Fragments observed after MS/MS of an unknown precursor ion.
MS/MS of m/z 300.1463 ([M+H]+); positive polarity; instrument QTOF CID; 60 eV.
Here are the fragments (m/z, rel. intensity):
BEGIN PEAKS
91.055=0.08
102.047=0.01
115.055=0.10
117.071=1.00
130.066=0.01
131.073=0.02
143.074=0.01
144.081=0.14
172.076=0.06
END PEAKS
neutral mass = 299.1382
formula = C15H17N5O2
name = N-{[5-(hydroxymethyl)-4H-1,2,4-triazol-3-yl]methyl}-4,5-dimethyl-1H-indole-2-carboxamide
smiles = Cc1ccc2[nH]c(C(=O)NCc3nnc(CO)[nH]3)cc2c1C
